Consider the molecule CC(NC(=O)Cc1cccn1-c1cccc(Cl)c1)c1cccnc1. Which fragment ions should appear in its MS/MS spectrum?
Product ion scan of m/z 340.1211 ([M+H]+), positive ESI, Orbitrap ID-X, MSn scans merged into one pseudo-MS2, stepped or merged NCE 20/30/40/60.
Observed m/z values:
79.042 [122](C5H5N+) 106.065 [169](C7H8N+) 127.054 [119](C10H7+) 145.065 [85] 149.071 [151](C8H9N2O+) 154.065 [999](C11H8N+)
155.060 [113] 155.073 [529](C11H9N+) 183.068 [131] 190.042 [154](C11H9ClN+) 218.037 [220](C12H9ClNO+) 340.121 [97](C19H19ClN3O+)
